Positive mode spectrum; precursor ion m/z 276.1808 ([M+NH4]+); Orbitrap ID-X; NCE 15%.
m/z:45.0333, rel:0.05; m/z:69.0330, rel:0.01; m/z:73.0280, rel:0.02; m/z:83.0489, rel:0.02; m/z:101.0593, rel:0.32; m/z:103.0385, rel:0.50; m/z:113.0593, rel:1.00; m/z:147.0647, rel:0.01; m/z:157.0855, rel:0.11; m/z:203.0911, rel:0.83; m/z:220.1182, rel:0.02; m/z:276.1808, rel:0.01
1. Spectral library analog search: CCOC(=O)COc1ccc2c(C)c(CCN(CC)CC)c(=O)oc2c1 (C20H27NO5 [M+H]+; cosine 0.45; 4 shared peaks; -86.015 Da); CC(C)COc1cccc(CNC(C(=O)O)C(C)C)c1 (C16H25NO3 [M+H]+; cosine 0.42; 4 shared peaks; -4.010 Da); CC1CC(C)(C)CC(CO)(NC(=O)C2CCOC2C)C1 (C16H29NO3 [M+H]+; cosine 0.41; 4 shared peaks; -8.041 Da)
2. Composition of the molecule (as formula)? C13H22O5
3. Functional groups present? ester; alkyne
4. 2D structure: C#CCOCCOCCOCC(=O)OC(C)(C)C
5. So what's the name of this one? PROPARGYL-PEG2-CH2CO2TBU
